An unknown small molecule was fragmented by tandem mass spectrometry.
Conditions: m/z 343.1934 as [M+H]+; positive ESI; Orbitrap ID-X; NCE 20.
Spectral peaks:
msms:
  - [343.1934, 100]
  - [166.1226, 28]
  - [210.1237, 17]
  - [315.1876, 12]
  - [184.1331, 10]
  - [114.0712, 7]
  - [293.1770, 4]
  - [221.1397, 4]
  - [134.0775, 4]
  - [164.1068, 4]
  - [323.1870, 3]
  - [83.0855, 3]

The [M+H]+ assignment implies a neutral mass of 343.1934 - 1.0073 = 342.1861 Da.
Mass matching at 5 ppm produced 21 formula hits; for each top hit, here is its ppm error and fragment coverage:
C16H24F2N4O2 -1.8 ppm, 100%
C17H28FN2O2P -3.3 ppm, 71%
C18H28ClFN2O -3.8 ppm, 60%
C11H22N10O3 -4.4 ppm, 81%
The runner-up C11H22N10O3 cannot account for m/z 114.0712, which C16H24F2N4O2 explains as C6H9FN+.
With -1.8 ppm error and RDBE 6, C16H24F2N4O2 fits the fragments better than the alternatives.
How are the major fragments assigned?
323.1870 C16H24FN4O2+, loss of hydrogen fluoride (FH)
293.1770 C15H22FN4O+, loss of CH3FO
221.1397 C11H17N4O+, loss of C5H8F2O
134.0775 C6H10F2N+, loss of C10H15N3O2
114.0712 C6H9FN+, loss of C10H16FN3O2
83.0855 C6H11+, loss of C10H14F2N4O2
Annotation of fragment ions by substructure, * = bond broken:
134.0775 *CC1CN(*)CCC1(F)F
83.0855 *CC1CCCC1
Structure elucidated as Cc1c(C(=O)N2CCC(F)(F)C(CO)C2)nnn1CC1CCCC1; its formula is C16H24F2N4O2.
